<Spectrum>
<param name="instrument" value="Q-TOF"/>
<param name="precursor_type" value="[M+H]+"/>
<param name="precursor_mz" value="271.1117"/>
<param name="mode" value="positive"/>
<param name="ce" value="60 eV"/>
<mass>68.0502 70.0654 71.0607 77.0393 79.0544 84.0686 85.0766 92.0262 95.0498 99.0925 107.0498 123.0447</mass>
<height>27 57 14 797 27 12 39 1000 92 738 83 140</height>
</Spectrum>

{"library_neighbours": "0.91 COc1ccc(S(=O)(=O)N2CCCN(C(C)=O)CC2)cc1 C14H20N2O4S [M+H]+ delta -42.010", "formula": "C12H18N2O3S", "diagnostic_ions": "77.0393 = phenyl", "groups": "methoxy, secondary amine, sulfonamide, benzene ring", "smiles": "COc1ccc(S(=O)(=O)N2CCCNCC2)cc1"}
